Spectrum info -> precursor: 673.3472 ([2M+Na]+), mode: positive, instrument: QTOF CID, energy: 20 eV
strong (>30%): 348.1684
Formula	C19H23N3O2
Fragments	348.1684 C19H23N3NaO2+
